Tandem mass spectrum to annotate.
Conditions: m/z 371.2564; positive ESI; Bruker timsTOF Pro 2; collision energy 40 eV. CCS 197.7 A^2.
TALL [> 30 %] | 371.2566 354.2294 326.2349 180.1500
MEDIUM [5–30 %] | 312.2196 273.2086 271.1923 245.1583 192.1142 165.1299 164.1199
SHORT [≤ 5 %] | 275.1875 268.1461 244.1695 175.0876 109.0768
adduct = [M+H]+
formula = C20H30N6O
groups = lactam; aniline nitrogen; pyrazole; pyrimidine
smiles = c1c(NC2CCC(=O)NC2c2cnn(CC)c2)nc(C(C)C)nc1C(C)C
